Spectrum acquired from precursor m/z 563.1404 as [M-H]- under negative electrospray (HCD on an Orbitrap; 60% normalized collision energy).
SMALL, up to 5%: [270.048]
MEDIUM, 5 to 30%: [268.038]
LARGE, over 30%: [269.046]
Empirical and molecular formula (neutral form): C26H28O14
npclassifier: Shikimates and Phenylpropanoids / Flavonoids
Best-matching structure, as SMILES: O=c1cc(-c2ccc(O)cc2)oc2cc(OC3OC(CO)C(O)C(O)C3OC3OCC(O)(CO)C3O)cc(O)c12
Common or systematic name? apiin
Known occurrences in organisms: Petroselinum crispum, Linum salsoloides, Limonium axillare and others
